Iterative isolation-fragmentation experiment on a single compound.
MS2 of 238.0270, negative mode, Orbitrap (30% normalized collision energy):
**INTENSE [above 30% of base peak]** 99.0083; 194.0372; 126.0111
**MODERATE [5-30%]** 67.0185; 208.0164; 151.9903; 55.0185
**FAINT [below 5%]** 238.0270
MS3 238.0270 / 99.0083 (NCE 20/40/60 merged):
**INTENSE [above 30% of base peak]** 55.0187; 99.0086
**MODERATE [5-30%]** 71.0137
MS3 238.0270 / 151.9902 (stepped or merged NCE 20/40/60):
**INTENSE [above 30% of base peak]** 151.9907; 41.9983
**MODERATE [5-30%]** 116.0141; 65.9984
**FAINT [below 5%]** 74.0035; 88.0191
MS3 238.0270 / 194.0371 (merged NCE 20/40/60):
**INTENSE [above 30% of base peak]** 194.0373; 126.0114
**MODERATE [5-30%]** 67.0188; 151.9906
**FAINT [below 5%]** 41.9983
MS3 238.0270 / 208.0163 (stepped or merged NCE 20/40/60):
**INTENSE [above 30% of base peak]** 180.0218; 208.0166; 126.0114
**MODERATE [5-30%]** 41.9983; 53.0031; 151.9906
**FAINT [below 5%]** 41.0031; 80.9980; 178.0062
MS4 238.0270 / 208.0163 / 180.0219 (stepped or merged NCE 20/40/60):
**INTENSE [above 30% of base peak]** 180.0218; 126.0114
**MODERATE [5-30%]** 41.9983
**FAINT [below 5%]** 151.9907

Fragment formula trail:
C11H9ClNO3-, minus C7H6ClN gives C4H3O3-
C11H9ClNO3-, minus C4H6O2 gives C7H3ClNO-
C11H9ClNO3-, minus CO2 gives C10H9ClNO-
C11H9ClNO3-, minus CH2O gives C10H7ClNO2-, minus CO gives C9H7ClNO-
Q: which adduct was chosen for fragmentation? [M-H]-
Chemical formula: C11H10ClNO3
Which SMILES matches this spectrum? O=C(O)C1CC(=O)N(c2ccc(Cl)cc2)C1
Library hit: 1-(4-chlorophenyl)-5-oxopyrrolidine-3-carboxylic acid
